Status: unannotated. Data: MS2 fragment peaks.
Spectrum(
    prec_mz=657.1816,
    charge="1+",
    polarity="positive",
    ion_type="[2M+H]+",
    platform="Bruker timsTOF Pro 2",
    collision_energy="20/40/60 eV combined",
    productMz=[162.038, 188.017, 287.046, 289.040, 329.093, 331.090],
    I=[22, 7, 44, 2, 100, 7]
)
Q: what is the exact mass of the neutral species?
328.0857
Which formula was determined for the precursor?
C30H31F6N4O2S2+
Assigned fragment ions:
329.093 C15H16F3N2OS+, 287.046 C12H10F3N2OS+, 188.017 C10H6NOS+
Propose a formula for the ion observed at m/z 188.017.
C10H6NOS+
Elemental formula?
C15H15F3N2OS
double_bond_equivalents:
8
Structure, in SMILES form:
CC(C)N(CC(F)(F)F)C(=O)c1ccc(-c2cscn2)cc1
